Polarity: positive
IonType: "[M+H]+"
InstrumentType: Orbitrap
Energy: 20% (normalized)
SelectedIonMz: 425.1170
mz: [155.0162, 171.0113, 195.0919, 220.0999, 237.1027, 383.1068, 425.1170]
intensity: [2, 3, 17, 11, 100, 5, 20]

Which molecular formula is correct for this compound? C22H20N2O5S. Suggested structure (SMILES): COc1ccc(S(=O)(=O)N(C(C)=O)c2ccccc2C=Cc2cc[n+]([O-])cc2)cc1.
